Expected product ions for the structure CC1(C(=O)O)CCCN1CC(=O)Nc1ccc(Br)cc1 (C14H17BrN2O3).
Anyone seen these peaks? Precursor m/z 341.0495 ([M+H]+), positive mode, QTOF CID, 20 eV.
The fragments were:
| m/z | rel. int. | ion |
|---|---|---|
| 114.092 | 7 | C6H12NO+ |
| 142.087 | 93 | C7H12NO2+ |
| 295.044 | 100 | C13H16BrN2O+ |
| 341.050 | 35 | C14H18BrN2O3+ |
CCS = 173.9
